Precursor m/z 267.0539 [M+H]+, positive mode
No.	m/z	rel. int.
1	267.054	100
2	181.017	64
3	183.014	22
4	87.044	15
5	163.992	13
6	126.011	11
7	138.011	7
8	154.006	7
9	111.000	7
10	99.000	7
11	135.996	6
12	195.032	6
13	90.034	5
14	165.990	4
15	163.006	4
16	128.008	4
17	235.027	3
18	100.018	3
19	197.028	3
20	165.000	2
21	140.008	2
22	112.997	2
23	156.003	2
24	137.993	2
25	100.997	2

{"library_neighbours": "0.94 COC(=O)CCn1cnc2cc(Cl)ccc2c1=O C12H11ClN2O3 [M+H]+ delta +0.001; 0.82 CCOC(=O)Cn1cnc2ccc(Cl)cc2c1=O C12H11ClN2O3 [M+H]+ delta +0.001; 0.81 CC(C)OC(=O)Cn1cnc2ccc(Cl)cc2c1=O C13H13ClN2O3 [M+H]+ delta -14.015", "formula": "C12H11ClN2O3", "precursor_ion": "C12H12ClN2O3+", "fragments": "235.027 C11H8ClN2O2+, 195.032 C9H8ClN2O+, 181.017 C8H6ClN2O+, 163.006 C8H4ClN2+, 87.044 C4H7O2+", "neutral_losses": "CH4O (methanol) to 235.027", "smiles": "COC(=O)CCn1cnc2ccc(Cl)cc2c1=O", "instrument": "Bruker timsTOF Pro 2", "collision_energy": "stepped 20/40/60 eV", "ccs": "156.1"}
